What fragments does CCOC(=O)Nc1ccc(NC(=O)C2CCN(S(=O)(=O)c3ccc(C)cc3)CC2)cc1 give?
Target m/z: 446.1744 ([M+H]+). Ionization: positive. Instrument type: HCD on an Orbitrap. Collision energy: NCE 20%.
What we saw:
-----
pk 155.016 5 <C7H7O2S+>,
pk 181.097 7 <C9H13N2O2+>,
pk 184.043 23 <C8H10NO2S+>,
pk 238.090 100 <C12H16NO2S+>,
pk 266.085 95 <C13H16NO3S+>
-----
